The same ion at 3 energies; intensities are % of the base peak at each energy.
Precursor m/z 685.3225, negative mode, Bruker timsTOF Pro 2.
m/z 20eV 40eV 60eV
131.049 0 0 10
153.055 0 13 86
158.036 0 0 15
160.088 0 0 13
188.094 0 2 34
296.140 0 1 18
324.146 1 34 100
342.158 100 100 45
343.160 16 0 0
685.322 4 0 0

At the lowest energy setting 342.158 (C17H20N5O3-) is the base peak; at the highest, 324.146 (C17H18N5O2-) is.
Note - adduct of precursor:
[2M-H]-
Peak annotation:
342.158 C17H20N5O3-; 324.146 C17H18N5O2-; 188.094 C9H10N5-; 153.055 C8H9O3-
So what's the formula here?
C17H21N5O3
Give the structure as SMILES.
CCn1nnnc1-c1cccc(NC(=O)C2CCC(C(=O)O)CC2)c1
